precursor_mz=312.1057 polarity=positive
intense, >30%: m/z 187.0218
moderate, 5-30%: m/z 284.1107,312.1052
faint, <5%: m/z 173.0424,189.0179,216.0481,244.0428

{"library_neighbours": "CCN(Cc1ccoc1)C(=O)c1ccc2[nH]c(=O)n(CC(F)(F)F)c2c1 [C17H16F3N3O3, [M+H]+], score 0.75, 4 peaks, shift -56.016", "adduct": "[M+H-NH3]+", "neutral_mass": "328.1245", "formula": "C18H20N2O2S", "fragments": "284.1107 C17H18NOS+; 187.0218 C11H7OS+", "smiles": "NC(=O)CN(C(=O)c1cc(-c2ccccc2)cs1)C1CCCC1", "name": "2-[N-cyclopentyl-1-(4-phenylthiophen-2-yl)formamido]acetamide", "instrument": "Bruker timsTOF Pro 2", "collision_energy": "20 eV", "ccs": "174.9"}
